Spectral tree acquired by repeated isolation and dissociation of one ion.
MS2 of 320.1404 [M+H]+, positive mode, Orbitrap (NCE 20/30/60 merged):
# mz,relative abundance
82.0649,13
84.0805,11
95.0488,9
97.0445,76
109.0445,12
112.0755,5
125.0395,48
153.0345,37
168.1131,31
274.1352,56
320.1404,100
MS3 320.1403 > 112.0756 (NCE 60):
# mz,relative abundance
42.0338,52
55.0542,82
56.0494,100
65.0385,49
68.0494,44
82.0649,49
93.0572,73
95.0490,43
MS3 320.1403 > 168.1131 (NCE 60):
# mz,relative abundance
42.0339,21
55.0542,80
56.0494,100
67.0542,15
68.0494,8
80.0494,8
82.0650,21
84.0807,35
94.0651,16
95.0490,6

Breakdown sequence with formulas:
C16H19FN3O3+ -(C10H9FN2O2)-> C6H10NO+
C16H19FN3O3+ -(C8H5FO2)-> C8H14N3O+
FORMULA: C16H18FN3O3
SMILES: Cc1noc(C2CCN(C(C(=O)O)c3ccccc3F)CC2)n1
